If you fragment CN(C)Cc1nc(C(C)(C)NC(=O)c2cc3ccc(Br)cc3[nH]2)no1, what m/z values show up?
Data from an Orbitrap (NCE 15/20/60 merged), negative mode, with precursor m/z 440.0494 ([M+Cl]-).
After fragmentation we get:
strong (over 30%): m/z 404.0728,126.0667
medium (5 to 30%): m/z 193.9606,78.9183,68.0011
weak (up to 5%): m/z 440.0520,301.0089
